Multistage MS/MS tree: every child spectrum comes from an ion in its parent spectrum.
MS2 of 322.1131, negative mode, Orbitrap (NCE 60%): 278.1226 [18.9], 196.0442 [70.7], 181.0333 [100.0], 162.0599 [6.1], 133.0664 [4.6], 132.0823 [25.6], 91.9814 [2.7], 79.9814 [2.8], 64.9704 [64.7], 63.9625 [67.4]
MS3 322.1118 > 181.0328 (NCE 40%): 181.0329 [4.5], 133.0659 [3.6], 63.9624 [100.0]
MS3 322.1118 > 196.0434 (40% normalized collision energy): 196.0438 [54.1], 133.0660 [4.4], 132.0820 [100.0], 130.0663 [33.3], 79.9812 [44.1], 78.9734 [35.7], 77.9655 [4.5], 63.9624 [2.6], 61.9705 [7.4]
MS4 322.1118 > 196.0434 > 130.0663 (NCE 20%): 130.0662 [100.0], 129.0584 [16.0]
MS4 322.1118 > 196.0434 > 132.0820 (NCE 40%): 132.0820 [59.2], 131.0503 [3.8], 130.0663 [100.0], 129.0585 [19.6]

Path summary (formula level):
C16H20NO4S- -(C7H11NO2)-> C9H9O2S-
C16H20NO4S- -(C7H10O2)-> C9H10NO2S-
1. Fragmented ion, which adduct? [M-H]-
2. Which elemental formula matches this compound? C16H21NO4S
3. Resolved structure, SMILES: O=C(O)CC1CCCCN1S(=O)(=O)c1ccc2c(c1)CCC2
